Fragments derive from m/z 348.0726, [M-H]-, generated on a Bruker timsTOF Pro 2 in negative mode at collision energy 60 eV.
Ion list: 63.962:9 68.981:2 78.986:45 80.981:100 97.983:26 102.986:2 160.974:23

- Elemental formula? C17H19NO3S2
- Structural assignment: C(=O)(NCCC1CCc2ccccc21)c1ccc(S(C)(=O)=O)s1
